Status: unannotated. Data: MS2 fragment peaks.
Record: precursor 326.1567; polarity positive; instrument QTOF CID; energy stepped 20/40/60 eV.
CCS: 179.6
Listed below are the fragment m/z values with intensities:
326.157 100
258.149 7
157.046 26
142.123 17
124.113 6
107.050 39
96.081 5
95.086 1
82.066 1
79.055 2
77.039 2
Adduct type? [M+H]+
Report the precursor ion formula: C17H22F2NO3+
Any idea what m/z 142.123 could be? C8H16NO+
Which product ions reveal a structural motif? 107.050 = hydroxybenzyl, 77.039 = phenyl
Formula: C17H21F2NO3
Identify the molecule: 2-[4-(difluoromethoxy)phenyl]-1-{7-oxa-2-azaspiro[4.5]decan-2-yl}ethan-1-one
Elucidated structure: O=C(Cc1ccc(OC(F)F)cc1)N1CCC2(CCCOC2)C1
